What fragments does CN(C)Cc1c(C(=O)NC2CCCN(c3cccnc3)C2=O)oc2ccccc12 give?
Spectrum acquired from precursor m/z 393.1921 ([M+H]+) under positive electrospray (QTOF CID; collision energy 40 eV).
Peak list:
[147.0924, 100] = C9H11N2+; [159.0447, 24] = C10H7O2+; [348.1358, 17] = C20H18N3O3+; [330.1250, 7] = C20H16N3O2+; [131.0498, 6] = C9H7O+; [175.0872, 4] = C10H11N2O+; [107.0613, 3] = C6H7N2+; [202.0876, 3] = C12H12NO2+; [226.0869, 3] = C14H12NO2+; [320.1400, 2] = C19H18N3O2+
Ion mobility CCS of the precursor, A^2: 191.7
